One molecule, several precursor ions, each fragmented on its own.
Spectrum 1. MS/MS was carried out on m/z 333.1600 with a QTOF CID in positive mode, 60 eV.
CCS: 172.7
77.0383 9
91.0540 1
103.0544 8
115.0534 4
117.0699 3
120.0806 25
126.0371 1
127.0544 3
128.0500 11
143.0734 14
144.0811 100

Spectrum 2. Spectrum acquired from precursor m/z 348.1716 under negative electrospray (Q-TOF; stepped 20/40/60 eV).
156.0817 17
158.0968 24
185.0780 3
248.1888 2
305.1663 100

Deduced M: 349.1793 from 333.1600 as [M+H-NH3]+; 349.1789 from 348.1716 as [M-H]-.
Formula: C21H23N3O2
Fragments: from the [M-H]- precursor, 305.1663 C20H21N2O-, 158.0968 C11H12N-, 156.0817 C11H10N-
Smiles: Cn1cc(CCC(=O)NC(C)(C(N)=O)c2ccccc2)c2ccccc21
